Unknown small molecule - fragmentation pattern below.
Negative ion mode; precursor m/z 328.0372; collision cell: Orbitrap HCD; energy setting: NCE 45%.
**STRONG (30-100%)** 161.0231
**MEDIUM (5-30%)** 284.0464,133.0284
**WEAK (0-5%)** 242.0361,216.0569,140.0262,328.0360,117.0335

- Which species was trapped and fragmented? [M-H]-
- What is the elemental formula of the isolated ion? C17H11ClNO4-
- Which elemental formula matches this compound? C17H12ClNO4
- Rings/DBs: 12
- Name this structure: N-(5-chloro-2-methylphenyl)-7-hydroxy-2-oxo-2H-chromene-3-carboxamide
- Give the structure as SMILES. Cc1ccc(Cl)cc1NC(=O)c1cc2ccc(O)cc2oc1=O
